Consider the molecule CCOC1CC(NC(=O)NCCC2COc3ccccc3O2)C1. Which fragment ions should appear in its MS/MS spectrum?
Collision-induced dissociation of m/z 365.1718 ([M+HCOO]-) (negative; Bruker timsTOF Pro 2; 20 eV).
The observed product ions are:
109.028; 9
178.088; 88 <C10H12NO2->
204.061; 5
319.159; 52
319.168; 100 <C17H23N2O4->
365.171; 97
CCS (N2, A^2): 196.2
